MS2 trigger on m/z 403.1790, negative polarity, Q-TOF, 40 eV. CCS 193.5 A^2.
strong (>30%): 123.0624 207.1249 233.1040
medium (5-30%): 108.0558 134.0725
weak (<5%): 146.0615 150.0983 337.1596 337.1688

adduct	[M+HCOO]-
candidate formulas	C19H23FN4O2 (+0.8 ppm), C12H28F2N6S2 (+6.4 ppm), C16H24F6N2 (-10.0 ppm); 58 CHNOPSFCl formulas within 10 ppm
formula	C19H23FN4O2
fragments	233.1040 C11H13N4O2-; 207.1249 C10H15N4O-; 134.0725 C7H8N3-; 123.0624 C8H8F-; 108.0558 C5H6N3-
rdbe	10
smiles	Cc1ccc(F)c(CC(=O)NC2CCOCC2Nc2ccnc(C)n2)c1
